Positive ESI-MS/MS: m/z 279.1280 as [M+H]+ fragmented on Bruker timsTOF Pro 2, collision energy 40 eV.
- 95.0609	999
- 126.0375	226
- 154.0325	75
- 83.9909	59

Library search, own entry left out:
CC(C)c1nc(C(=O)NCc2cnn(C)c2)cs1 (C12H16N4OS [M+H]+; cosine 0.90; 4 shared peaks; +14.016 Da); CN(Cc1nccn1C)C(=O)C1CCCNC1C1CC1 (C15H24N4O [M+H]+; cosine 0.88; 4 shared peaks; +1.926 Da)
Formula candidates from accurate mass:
C13H18N4OS (+2.1 ppm), C8H13F3N8 (-2.9 ppm), C10H16F6N2 (-3.8 ppm), C8H18F4N4S (+6.8 ppm), C12H22O5S (+6.9 ppm); 21 CHNOPSFCl formulas within 10 ppm
Which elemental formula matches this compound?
C13H18N4OS
Precursor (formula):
C13H19N4OS+
Key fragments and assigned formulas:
154.0325 C7H8NOS+; 126.0375 C6H8NS+; 95.0609 C5H7N2+; 83.9909 C3H2NS+
Substructure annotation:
amide, imidazole, thiazole
Connectivity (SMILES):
CC(C)c1ncc(C(=O)N(C)Cc2nccn2C)s1
